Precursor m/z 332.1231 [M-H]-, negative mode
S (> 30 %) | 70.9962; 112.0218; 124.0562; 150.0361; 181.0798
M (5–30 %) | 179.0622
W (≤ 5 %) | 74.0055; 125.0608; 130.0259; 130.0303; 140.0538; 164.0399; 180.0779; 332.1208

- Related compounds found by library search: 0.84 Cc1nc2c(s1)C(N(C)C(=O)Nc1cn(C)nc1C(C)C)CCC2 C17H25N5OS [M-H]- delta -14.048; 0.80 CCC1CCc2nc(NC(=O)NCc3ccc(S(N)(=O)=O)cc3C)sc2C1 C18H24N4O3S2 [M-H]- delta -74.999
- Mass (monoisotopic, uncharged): 333.1311
- what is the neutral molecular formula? C17H20FN3OS
- Identify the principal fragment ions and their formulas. 181.0798 C9H13N2S-, 179.0622 C9H8FN2O-, 150.0361 C8H5FNO-, 140.0538 C7H10NS-, 130.0303 C8H4NO-, 124.0562 C7H7FN-, 112.0218 C5H6NS-
- What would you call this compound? 1-(4-fluoro-2-methylphenyl)-3-methyl-3-(2-methyl-4,5,6,7-tetrahydro-1,3-benzothiazol-7-yl)urea
- Structure, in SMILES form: Cc1nc2c(s1)C(N(C)C(=O)Nc1ccc(F)cc1C)CCC2
- Which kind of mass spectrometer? Bruker timsTOF Pro 2
- Collision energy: 40 eV
- CCS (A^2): 183.0
